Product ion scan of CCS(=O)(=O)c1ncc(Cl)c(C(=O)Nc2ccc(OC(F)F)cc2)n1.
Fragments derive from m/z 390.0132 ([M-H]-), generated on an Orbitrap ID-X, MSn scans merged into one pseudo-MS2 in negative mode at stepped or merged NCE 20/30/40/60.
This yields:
204.9836 ... 14%
93.0012 ... 36%
63.9621 ... 100%
